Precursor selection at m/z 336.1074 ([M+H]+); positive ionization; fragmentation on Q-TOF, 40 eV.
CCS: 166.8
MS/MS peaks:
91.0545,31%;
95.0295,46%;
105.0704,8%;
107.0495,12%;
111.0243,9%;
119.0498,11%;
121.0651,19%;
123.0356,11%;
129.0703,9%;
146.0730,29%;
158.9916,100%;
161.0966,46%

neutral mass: 335.0991
fragments: 161.0966 C11H13O+, 158.9916 C6H4FO2S+, 146.0730 C10H10O+, 95.0295 C6H4F+, 91.0545 C7H7+
diagnostic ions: 91.0545 = benzyl/tropylium
formula: C17H18FNO3S
rdbe: 9
smiles: S(=O)(=O)(c1ccccc1F)N1CCC(c2ccccc2OC)C1
name: 1-(2-fluorobenzenesulfonyl)-3-(2-methoxyphenyl)pyrrolidine
